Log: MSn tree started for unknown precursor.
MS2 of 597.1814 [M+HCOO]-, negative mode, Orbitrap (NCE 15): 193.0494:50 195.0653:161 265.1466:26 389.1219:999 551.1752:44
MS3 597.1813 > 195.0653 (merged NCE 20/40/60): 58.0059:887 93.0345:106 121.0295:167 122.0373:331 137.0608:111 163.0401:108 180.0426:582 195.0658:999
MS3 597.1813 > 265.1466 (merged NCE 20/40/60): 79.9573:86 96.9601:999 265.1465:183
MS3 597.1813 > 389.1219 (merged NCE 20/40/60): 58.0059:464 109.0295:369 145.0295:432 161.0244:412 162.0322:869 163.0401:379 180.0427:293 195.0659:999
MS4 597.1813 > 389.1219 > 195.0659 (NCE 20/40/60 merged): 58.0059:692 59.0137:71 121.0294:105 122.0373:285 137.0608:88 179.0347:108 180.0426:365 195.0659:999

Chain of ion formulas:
C27H33O15- -(C17H22O11)-> C10H11O4-
C27H33O15- -(C7H12O7)-> C20H21O8- -(C10H10O4)-> C10H11O4-
Q: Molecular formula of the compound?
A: C26H32O13
Q: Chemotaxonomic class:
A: Lignan glycosides
Q: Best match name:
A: Prinsepiol-4-O-Beta-D-Glucopyranoside
Q: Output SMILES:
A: COc1cc(C2OCC3(O)C(c4ccc(OC5OC(CO)C(O)C(O)C5O)c(OC)c4)OCC23O)ccc1O
Q: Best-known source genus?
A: Valeriana
